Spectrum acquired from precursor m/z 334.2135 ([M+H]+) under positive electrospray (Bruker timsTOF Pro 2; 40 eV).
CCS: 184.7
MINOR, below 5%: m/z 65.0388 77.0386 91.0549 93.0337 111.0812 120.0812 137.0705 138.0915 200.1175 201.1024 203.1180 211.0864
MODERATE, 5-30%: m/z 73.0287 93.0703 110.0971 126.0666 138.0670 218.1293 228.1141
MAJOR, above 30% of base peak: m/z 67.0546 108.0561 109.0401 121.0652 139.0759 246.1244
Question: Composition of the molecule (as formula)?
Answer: C18H27N3O3
Question: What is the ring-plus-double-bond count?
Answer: 7
Question: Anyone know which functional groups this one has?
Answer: carboxylic acid, amide, pyrazole
Question: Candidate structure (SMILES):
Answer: CCC(CC)n1nc(C)cc1C(=O)NC1CC2CCC1(C(=O)O)C2
